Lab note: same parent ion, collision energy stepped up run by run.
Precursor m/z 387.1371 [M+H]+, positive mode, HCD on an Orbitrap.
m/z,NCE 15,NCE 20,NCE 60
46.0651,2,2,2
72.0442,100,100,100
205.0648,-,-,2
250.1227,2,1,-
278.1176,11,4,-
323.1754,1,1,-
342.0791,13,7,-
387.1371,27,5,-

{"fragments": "342.0791 C18H16NO4S+; 278.1176 C18H16NO2+; 72.0442 C3H6NO+", "formula": "C20H22N2O4S", "smiles": "CN(C)C(=O)C1c2ccccc2-c2ccccc2C(C(=O)N(C)C)S1(=O)=O"}
